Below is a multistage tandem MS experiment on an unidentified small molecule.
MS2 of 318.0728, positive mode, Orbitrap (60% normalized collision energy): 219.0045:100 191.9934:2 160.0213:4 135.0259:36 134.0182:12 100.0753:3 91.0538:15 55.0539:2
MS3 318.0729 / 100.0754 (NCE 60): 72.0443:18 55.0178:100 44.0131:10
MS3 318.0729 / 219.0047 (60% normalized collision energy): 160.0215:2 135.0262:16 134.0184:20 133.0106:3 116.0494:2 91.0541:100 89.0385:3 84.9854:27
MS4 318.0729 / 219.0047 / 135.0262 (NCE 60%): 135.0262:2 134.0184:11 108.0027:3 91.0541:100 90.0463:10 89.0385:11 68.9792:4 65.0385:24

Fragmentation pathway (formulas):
C15H16N3OS2+, minus C10H6N2S2 gives C5H10NO+
C15H16N3OS2+, minus C5H9NO gives C10H7N2S2+
ADDUCT	[M+H]+
FORMULA	C15H15N3OS2
SMILES	O=C(NC(=S)Nc1nc(-c2ccccc2)cs1)C1CCC1
